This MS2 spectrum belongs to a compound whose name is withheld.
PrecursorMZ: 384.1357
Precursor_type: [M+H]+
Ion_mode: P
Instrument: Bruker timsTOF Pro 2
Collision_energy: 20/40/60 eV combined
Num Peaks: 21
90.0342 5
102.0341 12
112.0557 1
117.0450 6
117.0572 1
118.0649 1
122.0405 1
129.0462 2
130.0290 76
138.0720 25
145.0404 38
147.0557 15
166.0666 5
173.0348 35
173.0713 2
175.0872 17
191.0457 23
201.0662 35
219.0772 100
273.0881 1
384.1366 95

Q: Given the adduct [M+H]+, what is the neutral mass? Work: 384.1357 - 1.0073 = 383.1284 Da.
Of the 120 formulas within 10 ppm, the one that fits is C20H18FN3O4 (+0.8 ppm, RDBE 13).
My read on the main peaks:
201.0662 C11H9N2O2+, loss of C9H10FNO2
173.0348 C9H5N2O2+, loss of C11H14FNO2
147.0557 C8H7N2O+, loss of C12H12FNO3
138.0720 C8H9FN+, loss of C12H10N2O4
130.0290 C8H4NO+, loss of C12H15FN2O3
117.0450 C7H5N2+, loss of C13H14FNO4
102.0341 C7H4N+, loss of C13H15FN2O4
What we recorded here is 1-[(2-fluorophenyl)carbamoyl]ethyl 3-ethyl-4-oxo-3,4-dihydrophthalazine-1-carboxylate, with formula C20H18FN3O4 and SMILES CCn1nc(C(=O)OC(C)C(=O)Nc2ccccc2F)c2ccccc2c1=O.
